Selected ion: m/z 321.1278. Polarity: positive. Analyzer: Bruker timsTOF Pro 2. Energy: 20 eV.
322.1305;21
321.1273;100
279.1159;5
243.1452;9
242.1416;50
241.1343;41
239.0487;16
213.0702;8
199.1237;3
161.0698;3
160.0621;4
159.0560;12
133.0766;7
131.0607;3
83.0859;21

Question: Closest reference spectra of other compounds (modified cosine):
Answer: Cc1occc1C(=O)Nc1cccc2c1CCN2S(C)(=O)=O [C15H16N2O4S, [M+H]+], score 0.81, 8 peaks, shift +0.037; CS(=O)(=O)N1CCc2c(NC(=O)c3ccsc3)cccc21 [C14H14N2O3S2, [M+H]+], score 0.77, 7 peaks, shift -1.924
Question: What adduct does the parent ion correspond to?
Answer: [M+H]+
Question: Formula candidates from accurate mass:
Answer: C21H17FO2 (-2.3 ppm), C16H20N2O3S (+3.3 ppm), C12H24F3O2PS (+5.8 ppm), C13H24N2O3S2 (-7.2 ppm), C10H23Cl2FN4O2 (+7.2 ppm); 56 CHNOPSFCl formulas within 10 ppm
Question: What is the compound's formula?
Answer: C16H20N2O3S
Question: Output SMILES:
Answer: CS(=O)(=O)N1CCc2c(NC(=O)CC3C=CCC3)cccc21
